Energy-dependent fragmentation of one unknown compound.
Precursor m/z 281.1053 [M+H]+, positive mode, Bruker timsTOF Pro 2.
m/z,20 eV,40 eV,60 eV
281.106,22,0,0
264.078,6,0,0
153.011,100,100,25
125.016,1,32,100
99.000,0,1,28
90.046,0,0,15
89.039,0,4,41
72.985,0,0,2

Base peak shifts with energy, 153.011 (C8H6ClO+) first, then 125.016 (C7H6Cl+) at the top of the ramp.
Dominant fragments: 153.011 C8H6ClO+; 125.016 C7H6Cl+; 90.046 C7H6+; 89.039 C7H5+
Proposed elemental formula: C14H17ClN2O2
Predicted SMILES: Cc1ccc(C(=O)N2CC(C)C(C(N)=O)C2)c(Cl)c1
